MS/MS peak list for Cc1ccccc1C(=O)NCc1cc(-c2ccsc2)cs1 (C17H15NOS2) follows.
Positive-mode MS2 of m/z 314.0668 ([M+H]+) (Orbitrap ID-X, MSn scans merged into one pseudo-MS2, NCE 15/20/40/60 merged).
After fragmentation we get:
44.979 [18]; 65.038 [46]; 91.054 [68] "C7H7+"; 109.065 [9]; 119.049 [52] "C8H7O+"; 134.018 [15]; 135.026 [49]; 178.998 [100] "C9H7S2+"
